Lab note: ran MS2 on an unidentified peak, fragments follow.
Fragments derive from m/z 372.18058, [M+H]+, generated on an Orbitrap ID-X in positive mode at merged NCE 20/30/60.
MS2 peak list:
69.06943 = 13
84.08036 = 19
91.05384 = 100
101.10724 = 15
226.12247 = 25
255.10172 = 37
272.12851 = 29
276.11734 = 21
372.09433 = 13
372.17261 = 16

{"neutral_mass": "371.1733", "precursor_ion": "C21H26NO5+", "fragments": "272.12851 C16H18NO3+; 255.10172 C16H15O3+; 226.12247 C15H16NO+; 91.05384 C7H7+", "diagnostic_ions": "91.05384 = benzyl/tropylium", "formula": "C21H25NO5", "rdbe": "10", "groups": "carboxylic acid; carbamate; benzene ring", "smiles": "CC(C)(C)Oc1ccc(CC(NC(=O)OCc2ccccc2)C(=O)O)cc1", "name": "Z-TYR(TBU)-OH"}
